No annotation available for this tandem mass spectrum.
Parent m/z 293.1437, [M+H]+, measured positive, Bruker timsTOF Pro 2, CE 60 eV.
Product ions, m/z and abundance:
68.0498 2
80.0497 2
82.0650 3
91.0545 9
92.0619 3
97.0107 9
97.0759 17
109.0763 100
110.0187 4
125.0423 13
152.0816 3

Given [M+H]+, one obtains M = 293.1437 - 1.0073 = 292.1364 Da.
24 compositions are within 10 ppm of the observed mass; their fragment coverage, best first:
C11H21FN4O2S -1.7 ppm, 98%
C14H20N4OS +2.2 ppm, 98%
C12H25N2O2PS -3.5 ppm, 98%
C13H25ClN2OS -4.1 ppm, 93%
C11H24N4OS2 -9.3 ppm, 93%
Fragment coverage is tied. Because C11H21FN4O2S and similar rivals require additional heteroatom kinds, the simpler C14H20N4OS is chosen (+2.2 ppm; RDBE 7).
Here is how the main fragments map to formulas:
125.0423 C7H9S+, loss of C7H12N4O
110.0187 C6H6S+, loss of C8H15N4O
109.0763 C6H9N2+, loss of C8H12N2OS
97.0759 C5H9N2+, loss of C9H12N2OS
97.0107 C5H5S+, loss of C9H16N4O
The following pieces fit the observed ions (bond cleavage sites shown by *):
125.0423 *Cc1cc(C)sc1C
110.0187 *c1cc(C)sc1C
109.0763 *Cc1cnn(C)c1C
97.0759 *c1cnn(C)c1C
Confirmed: c1(C)c(CNC(=O)NCc2cc(C)sc2C)cnn1C (C14H20N4OS).
